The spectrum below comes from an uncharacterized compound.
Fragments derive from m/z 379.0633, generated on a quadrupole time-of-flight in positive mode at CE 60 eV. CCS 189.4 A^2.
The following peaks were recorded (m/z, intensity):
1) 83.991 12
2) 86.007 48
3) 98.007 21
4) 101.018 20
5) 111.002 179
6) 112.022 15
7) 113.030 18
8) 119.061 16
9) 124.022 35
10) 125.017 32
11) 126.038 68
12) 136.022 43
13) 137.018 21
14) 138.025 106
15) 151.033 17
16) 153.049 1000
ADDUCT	[M+H]+
FORMULA	C16H15ClN4O3S
SMILES	O=C1COc2c(cc(Cl)cc2NC(=O)C2CCCN2c2nccs2)N1
NAME	N-(6-chloro-3-oxo-3,4-dihydro-2H-1,4-benzoxazin-8-yl)-1-(1,3-thiazol-2-yl)pyrrolidine-2-carboxamide
